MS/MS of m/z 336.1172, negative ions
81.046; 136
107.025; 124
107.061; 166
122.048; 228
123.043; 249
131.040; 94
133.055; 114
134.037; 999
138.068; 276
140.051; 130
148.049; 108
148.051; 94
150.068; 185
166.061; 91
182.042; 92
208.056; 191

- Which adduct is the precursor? [M-H]-
- Which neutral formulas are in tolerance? C10H23Cl2F2N5O (-0.9 ppm), C16H17F2N3O3 (+2.0 ppm), C11H21ClFN7S (-2.1 ppm), C9H20FN9S2 (-6.6 ppm), C12H13F2N9O (+10.0 ppm); 60 CHNOPSFCl formulas within 10 ppm
- Best-fit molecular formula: C16H17F2N3O3
- Identify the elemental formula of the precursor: C16H16F2N3O3-
- Main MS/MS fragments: 150.068 C7H8N3O-, 122.048 C6H6N2O-, 107.025 C5H3N2O-
- Which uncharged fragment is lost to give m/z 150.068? C9H8F2O2
- Give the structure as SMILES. Cc1nc(O)cc(N2CCOC(c3ccc(OC(F)F)cc3)C2)n1
- Which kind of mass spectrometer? Bruker timsTOF Pro 2
- CE: 60 eV
- Collision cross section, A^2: 185.0
